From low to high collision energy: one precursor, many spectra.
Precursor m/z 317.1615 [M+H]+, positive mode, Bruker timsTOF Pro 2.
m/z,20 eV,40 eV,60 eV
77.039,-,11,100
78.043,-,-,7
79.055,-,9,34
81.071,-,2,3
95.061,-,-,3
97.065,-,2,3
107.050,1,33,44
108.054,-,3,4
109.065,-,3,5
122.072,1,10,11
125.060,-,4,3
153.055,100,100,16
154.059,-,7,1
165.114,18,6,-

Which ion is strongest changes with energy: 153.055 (C8H9O3+) at the low end, 77.039 (C6H5+) at the high end.
Key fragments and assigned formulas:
165.114 C8H13N4+; 153.055 C8H9O3+; 122.072 C6H8N3+; 107.050 C7H7O+; 79.055 C6H7+; 77.039 C6H5+
Provide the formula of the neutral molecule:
C16H20N4O3
Structure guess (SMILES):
Cc1cc(C(C)N2CCN(c3cnccn3)CC2)oc1C(=O)O
